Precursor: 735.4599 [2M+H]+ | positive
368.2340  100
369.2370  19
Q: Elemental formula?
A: C22H29N3O2
Q: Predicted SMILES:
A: C1CC(c2nnc3n2CCCCC3C2CCOCC2)C(c2ccccc2)O1
Q: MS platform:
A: Bruker timsTOF Pro 2
Q: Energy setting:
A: 60 eV
Q: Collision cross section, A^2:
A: 270.4
